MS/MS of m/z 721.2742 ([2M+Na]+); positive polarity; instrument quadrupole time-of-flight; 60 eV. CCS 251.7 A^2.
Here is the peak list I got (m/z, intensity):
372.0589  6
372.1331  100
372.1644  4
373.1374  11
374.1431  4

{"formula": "C20H19N3O3"}
